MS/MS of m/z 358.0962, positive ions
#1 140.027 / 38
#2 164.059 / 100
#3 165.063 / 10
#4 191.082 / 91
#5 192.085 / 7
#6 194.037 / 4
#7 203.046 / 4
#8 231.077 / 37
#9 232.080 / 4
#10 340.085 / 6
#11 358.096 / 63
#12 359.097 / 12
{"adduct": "[M+H]+", "neutral_mass": "357.0880", "candidate_formulas": "C12H20FNO8S (-1.2 ppm), C18H16ClN3O3 (+2.5 ppm), C13H22ClFNO5P (-5.3 ppm), C9H19ClF3N3O6 (-7.1 ppm), C23H16ClNO (-8.7 ppm); 101 CHNOPSFCl formulas within 10 ppm", "formula": "C18H16ClN3O3", "fragments": "340.085 C18H15ClN3O2+, 231.077 C12H11N2O3+, 203.046 C10H7N2O3+, 191.082 C10H11N2O2+, 140.027 C7H7ClN+", "neutral_losses": "H2O (water) to 340.085", "smiles": "O=C1COc2cc(NC3CCN(c4cccc(Cl)c4)C3=O)ccc2N1", "instrument": "Bruker timsTOF Pro 2", "collision_energy": "20 eV", "ccs": "191.8"}
